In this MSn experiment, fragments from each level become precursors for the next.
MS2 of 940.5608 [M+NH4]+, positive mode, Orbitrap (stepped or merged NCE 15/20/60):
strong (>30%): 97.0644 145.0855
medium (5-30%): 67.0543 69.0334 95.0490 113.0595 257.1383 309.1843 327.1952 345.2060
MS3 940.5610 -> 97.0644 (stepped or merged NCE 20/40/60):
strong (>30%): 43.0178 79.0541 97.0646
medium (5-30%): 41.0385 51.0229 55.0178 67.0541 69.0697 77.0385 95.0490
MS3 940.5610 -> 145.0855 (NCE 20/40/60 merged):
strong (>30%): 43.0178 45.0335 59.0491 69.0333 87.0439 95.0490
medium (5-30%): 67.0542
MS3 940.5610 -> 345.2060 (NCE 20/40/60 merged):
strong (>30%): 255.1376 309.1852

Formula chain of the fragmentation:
C49H82NO16+ -(C43H73NO15)-> C6H9O+
C49H82NO16+ -(C42H69NO13)-> C7H13O3+
FORMULA: C49H78O16
NP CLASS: Terpenoids; Steroids
SMILES: COC1CC(OC2C(C)OC(OC3C(C)OC(OC4CCC5(C)C(=CCC6(O)C5CC(OC(=O)C=C(C)C(C)C)C5(C)C(O)(C(C)=O)CCC65O)C4)CC3OC)CC2OC)OC(C)C1O
NAME: Qingyangshengenin B
